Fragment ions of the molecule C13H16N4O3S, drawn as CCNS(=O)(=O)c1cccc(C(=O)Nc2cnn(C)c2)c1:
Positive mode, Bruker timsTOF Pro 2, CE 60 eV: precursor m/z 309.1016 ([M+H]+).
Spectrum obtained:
74.0157(12) "C6H2+" | 75.0234(45) "C6H3+" | 76.0310(50) "C6H4+" | 77.0391(44) "C6H5+" | 89.0394(23) "C7H5+" | 90.0347(12) "C6H4N+" | 90.0468(23) | 91.0549(21) | 104.0265(41) | 105.0340(52) "C7H5O+" | 108.0814(12) | 109.0405(35) "C5H5N2O+" | 114.0347(12) | 117.0584(54) | 118.0417(13) | 127.0424(22) | 128.0502(25) | 136.0766(12) | 145.0535(100) | 153.0460(26)
